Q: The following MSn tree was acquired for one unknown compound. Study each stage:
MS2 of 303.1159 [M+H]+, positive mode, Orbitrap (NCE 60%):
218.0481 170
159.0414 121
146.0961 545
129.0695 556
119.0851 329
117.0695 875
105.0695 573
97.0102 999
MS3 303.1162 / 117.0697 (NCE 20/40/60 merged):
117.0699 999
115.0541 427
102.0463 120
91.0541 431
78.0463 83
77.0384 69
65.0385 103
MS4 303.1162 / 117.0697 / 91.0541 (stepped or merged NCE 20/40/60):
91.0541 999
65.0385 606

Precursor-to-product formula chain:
C16H19N2O2S+, minus C7H10N2O2S gives C9H9+, minus C2H2 gives C7H7+
Formula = C16H18N2O2S
Smiles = O=C(NCc1cccs1)NCC1Cc2ccccc2CO1
